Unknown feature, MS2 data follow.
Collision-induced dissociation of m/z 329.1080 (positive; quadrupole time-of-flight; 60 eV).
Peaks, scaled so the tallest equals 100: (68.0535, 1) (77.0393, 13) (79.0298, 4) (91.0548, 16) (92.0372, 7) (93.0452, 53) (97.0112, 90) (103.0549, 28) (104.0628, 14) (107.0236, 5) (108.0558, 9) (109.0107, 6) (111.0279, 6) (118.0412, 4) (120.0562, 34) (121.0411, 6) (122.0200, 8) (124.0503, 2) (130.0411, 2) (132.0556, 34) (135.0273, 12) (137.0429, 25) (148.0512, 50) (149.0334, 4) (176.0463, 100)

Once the [M+H]+ adduct is accounted for, M = 329.1080 - 1.0073 = 328.1007 Da.
Candidates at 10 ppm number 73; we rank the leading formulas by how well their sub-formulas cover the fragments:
C13H17FN4O3S +0.6 ppm, 100%
C14H21N2O3PS -1.0 ppm, 100%
C9H16N10S2 +2.0 ppm, 100%
C12H16N4O7 -3.6 ppm, 100%
C16H16N4O2S +4.0 ppm, 100%
C16H16N4O2S and C9H16N10S2 tie on the fragments. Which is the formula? C16H16N4O2S (+4.0 ppm, RDBE 11).
With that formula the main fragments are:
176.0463 C8H6N3O2+, loss of C8H11NS
148.0512 C7H6N3O+, loss of C9H11NOS
132.0556 C7H6N3+, loss of C9H11NO2S
120.0562 C6H6N3+, loss of C10H11NO2S
97.0112 C5H5S+, loss of C11H12N4O2
Fragment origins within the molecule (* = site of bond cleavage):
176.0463 *C(=O)c1cnc2c(cnn2C)c1O
148.0512 *c1cnc2c(cnn2C)c1O
132.0556 *c1cnc2c(cnn2C)c1*
97.0112 *C(*)c1cccs1
Formula C16H16N4O2S - structure Cn1ncc2c(O)c(C(=O)N3CCCC3c3cccs3)cnc21.
